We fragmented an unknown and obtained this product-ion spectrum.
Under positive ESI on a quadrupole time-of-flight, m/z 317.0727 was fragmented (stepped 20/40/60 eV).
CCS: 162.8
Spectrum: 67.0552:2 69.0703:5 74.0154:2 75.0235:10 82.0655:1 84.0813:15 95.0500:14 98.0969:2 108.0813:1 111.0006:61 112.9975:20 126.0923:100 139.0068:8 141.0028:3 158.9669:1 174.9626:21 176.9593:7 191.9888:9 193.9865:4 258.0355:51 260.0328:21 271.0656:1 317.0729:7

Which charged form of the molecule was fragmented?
[M+H]+
Product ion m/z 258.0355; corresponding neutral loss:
C2H5NO
Which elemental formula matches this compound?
C13H17ClN2O3S
Elucidated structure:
CNC(=O)C1(NS(=O)(=O)c2ccccc2Cl)CCCC1
